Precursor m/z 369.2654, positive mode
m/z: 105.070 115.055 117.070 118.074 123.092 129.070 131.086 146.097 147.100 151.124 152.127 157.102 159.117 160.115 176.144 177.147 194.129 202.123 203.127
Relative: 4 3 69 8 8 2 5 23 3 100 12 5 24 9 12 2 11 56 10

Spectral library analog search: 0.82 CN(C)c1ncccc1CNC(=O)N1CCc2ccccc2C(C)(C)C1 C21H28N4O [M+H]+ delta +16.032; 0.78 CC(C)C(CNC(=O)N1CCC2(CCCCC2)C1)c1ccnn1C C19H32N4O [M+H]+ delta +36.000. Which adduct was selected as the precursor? [M+H]+. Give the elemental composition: C22H32N4O. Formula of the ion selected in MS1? C22H33N4O+. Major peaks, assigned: 202.123 C13H16NO+; 194.129 C10H16N3O+; 176.144 C12H18N+; 159.117 C12H15+; 151.124 C9H15N2+; 146.097 C10H12N+; 123.092 C7H11N2+; 117.070 C9H9+. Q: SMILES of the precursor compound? Cc1nn(C)c(C)c1CC(C)NC(=O)N1CCc2ccccc2C(C)(C)C1. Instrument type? Bruker timsTOF Pro 2. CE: 40 eV. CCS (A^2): 180.9.
